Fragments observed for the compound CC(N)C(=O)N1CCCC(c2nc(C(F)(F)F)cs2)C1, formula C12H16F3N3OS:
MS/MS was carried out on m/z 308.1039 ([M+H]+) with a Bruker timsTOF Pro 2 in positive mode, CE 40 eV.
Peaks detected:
165.9939 -> I=9 <C5H3F3NS+>
188.0355 -> I=3
208.0409 -> I=100 <C8H9F3NS+>
237.0677 -> I=26 <C9H12F3N2S+>
Collision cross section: 159.7
